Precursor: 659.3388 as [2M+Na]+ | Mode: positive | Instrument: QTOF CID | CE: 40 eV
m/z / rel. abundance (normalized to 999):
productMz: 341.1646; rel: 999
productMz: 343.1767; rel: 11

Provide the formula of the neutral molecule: C18H23FN2O2.
